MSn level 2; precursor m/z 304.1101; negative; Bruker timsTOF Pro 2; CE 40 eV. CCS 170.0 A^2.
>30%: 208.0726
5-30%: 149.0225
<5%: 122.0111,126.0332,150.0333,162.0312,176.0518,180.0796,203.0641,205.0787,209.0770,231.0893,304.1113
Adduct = [M-H]-
Formula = C15H16FN3O3
Precursor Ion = C15H15FN3O3-
Fragments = 208.0726 C9H10N3O3-
Rdbe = 9
Smiles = O=C1NC2=C(C(=O)N(CCCO)C2)C(c2cccc(F)c2)N1
